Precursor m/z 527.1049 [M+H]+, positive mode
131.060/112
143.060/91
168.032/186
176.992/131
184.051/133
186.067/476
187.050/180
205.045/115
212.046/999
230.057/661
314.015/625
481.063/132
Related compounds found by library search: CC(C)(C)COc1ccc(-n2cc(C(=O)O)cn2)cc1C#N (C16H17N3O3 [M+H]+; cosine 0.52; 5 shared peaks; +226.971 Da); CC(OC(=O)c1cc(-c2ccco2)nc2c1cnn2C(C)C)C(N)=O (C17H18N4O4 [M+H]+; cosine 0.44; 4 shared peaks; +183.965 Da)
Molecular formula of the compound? C24H17ClF2N6O4
Major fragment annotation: 481.063 C22H12ClF2N6O3+; 212.046 C11H6N3O2+; 186.067 C10H8N3O+; 184.051 C10H6N3O+; 143.060 C9H7N2+
Name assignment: Mycro3
Output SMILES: CCOC(=O)c1cnn(-c2ccccc2)c1NC(=O)c1cc2nc(-c3ccco3)cc(C(F)(F)Cl)n2n1
Instrument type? Orbitrap ID-X
Collision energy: 60% (normalized)
